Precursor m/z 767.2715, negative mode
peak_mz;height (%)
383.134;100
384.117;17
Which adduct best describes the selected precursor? [2M-H]-. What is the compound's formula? C20H18F2N4O2. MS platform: Bruker timsTOF Pro 2. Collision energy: 20 eV. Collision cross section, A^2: 258.4.
